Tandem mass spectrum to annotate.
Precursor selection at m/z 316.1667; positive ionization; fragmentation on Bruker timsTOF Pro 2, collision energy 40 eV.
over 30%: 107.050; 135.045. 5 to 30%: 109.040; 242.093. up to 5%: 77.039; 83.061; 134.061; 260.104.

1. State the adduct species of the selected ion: [M+H]+
2. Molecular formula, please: C17H21N3O3
3. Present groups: carboxylic acid, amide, benzene ring, pyrazole
4. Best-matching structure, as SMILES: Cc1nn(C(C)(C)C)cc1C(=O)NCc1ccc(C(=O)O)cc1
